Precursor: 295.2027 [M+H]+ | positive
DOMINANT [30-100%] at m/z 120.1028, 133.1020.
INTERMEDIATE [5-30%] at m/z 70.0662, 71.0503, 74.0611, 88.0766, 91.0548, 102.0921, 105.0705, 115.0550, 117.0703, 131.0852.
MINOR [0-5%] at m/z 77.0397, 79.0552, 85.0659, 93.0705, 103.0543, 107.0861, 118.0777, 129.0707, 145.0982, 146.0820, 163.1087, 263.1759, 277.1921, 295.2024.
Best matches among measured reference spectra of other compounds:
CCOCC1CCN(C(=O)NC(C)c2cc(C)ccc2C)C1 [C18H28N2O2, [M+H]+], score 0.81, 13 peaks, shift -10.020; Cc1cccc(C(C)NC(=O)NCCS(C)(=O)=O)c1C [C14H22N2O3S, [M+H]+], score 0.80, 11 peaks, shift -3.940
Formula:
C16H26N2O3
Fragment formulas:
133.1020 C10H13+; 131.0852 C10H11+; 120.1028 C5H14NO2+; 105.0705 C8H9+; 102.0921 C5H12NO+
Elucidated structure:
COCCC(CO)NC(=O)NC(C)c1c(C)cccc1C
Instrument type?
Bruker timsTOF Pro 2
Energy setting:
20/40/60 eV combined
CCS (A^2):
166.0
